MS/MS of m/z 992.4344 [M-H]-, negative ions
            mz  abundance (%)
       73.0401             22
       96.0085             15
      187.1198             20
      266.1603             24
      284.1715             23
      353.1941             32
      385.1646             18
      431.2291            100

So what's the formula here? C43H67N11O12S2
Going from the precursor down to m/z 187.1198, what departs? C36H51N7O10S2
Class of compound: Amino acids, peptides, and analogues
What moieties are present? amide, lactam, alcohol, primary amine, benzene ring, pyrrolidine
Connectivity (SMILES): CCOc1ccc(CC2NC(=O)CCSSCC(C(=O)N3CCCC3C(=O)NC(CCCN)C(=O)NCC(N)=O)NC(=O)C(CC(N)=O)NC(=O)C(C(C)O)NC(=O)C(C(C)CC)NC2=O)cc1
Any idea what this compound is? Atosiban
Reported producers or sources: Taiwanofungus camphoratus
Which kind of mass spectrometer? Orbitrap ID-X
Which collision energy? stepped or merged NCE 20/30/60
